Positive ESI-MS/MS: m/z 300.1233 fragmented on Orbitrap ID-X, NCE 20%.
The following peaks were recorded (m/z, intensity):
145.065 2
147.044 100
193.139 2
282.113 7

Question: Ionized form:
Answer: [M+H]+
Question: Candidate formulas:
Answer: C8H19FN5O4P (+0.5 ppm), C17H17NO4 (+0.9 ppm), C10H17N7O2S (-1.4 ppm), C18H13N5 (-3.6 ppm), C12H18ClN5O2 (+3.7 ppm); 14 CHNOPSFCl formulas within 5 ppm
Question: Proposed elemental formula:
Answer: C17H17NO4
Question: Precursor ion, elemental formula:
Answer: C17H18NO4+
Question: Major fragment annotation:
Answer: 282.113 C17H16NO3+; 147.044 C9H7O2+
Question: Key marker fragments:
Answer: 147.044 = coumaroyl acylium
Question: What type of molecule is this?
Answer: Cinnamic acids and derivatives / Hydroxycinnamic acids and derivatives
Question: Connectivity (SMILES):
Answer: O=C(C=Cc1ccc(O)cc1)NCC(O)c1ccc(O)cc1
Question: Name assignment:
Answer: N-trans-p-Coumaroyloctopamine
Question: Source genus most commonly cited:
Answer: Solanum
